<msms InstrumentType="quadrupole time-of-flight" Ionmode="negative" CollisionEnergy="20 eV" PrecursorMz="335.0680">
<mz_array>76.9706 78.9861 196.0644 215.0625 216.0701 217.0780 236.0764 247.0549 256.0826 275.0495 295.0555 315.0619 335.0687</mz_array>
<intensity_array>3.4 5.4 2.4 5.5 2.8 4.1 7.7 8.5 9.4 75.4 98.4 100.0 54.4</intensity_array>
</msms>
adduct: [M-H]-
formula: C13H15F3N2O3S
neutral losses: FH (hydrogen fluoride) to 315.0619
smiles: C1Cc2c(NC(=O)CCC(F)(F)F)cccc2N1S(C)(=O)=O
